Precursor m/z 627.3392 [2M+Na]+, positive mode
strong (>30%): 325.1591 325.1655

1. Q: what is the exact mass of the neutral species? 302.1743
2. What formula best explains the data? C16H22N4O2
3. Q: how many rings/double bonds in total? 8
4. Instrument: Bruker timsTOF Pro 2
5. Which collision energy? 20 eV
6. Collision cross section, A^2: 242.8
